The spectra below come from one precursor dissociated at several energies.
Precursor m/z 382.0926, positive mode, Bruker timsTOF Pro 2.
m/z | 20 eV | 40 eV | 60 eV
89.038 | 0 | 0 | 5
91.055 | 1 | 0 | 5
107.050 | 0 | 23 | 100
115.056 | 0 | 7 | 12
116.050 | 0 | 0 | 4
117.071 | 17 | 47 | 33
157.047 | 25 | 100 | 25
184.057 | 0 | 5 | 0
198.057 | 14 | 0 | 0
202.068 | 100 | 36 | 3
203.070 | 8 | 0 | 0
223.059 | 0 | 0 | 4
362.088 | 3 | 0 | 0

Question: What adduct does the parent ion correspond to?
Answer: [M+H]+
Question: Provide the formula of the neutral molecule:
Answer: C18H17F2NO4S
Question: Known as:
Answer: 2-[4-(difluoromethoxy)phenyl]-N-(2,2-dioxo-3,4-dihydro-1H-2lambda6-benzothiopyran-4-yl)acetamide
Question: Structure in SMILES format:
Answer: O=C(Cc1ccc(OC(F)F)cc1)NC1CS(=O)(=O)Cc2ccccc21
